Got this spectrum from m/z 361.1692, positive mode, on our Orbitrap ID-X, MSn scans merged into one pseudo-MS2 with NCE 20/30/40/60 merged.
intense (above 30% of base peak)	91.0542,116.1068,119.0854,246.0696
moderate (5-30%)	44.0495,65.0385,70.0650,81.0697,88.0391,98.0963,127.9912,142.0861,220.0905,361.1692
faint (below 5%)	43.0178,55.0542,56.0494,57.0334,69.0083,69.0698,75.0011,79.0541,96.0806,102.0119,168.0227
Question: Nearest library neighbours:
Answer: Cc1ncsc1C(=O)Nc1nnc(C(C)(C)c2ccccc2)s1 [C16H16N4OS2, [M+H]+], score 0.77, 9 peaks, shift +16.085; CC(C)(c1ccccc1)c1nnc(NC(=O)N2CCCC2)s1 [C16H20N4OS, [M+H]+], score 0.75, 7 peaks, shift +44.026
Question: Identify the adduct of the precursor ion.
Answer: [M+H]+
Question: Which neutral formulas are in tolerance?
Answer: C18H24N4O2S (-0.2 ppm), C16H18F2N8 (-0.9 ppm), C13H27F2N2O5P (-1.8 ppm), C11H27ClFN6O2P (+3.8 ppm); 36 CHNOPSFCl formulas within 5 ppm
Question: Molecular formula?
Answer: C18H24N4O2S
Question: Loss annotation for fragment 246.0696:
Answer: C6H13NO
Question: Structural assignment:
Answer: CC(C)(c1ccccc1)c1nnc(NC(=O)N2CCCC(CO)C2)s1
